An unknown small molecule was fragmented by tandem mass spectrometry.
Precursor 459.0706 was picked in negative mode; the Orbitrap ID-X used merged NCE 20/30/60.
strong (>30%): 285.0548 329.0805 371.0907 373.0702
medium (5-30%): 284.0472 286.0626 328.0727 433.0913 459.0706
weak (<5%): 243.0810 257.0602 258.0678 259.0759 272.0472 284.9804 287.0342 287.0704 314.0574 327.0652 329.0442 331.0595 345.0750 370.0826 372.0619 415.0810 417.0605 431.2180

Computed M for [M-H]-: 459.0706 + 1.0073 = 460.0779
213 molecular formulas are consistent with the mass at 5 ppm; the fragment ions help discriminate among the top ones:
C18H13FN6O8 0.0 ppm, 95%
C15H18Cl2N8O5 +0.3 ppm, 95%
C16H15F3N6O5S +0.4 ppm, 95%
C25H16O9 -3.4 ppm, 95%
Coverage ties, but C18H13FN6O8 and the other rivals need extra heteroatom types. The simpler C25H16O9 is right (-3.4 ppm; RDBE 18).
Going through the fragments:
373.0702 C22H13O6-, loss of C3H2O3
371.0907 C23H15O5-, loss of C2O4
329.0805 C21H13O4-, loss of C4H2O5
328.0727 C21H12O4-, loss of C4H3O5
Result: 5-Carboxyfluorescein diacetate | C25H16O9 | CC(=O)Oc1ccc2c(c1)Oc1cc(OC(C)=O)ccc1C21OC(=O)c2cc(C(=O)O)ccc21
